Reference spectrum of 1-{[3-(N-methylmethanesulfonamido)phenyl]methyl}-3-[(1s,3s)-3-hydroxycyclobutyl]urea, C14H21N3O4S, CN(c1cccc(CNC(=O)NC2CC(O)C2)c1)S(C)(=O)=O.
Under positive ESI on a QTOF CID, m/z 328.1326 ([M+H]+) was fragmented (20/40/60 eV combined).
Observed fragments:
**+++ (> 30 %)** 88.077 [C4H10NO+], 198.059 [C9H12NO2S+], 215.086 [C9H15N2O2S+]
**++ (5–30 %)** 70.066 [C4H8N+], 78.047 [C6H6+], 90.047 [C7H6+], 91.055 [C7H7+], 118.065 [C8H8N+], 119.073 [C8H9N+]
**+ (≤ 5 %)** 71.051 [C4H7O+], 89.040 [C7H5+], 120.083, 162.080 [C9H10N2O+]
Collision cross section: 169.3
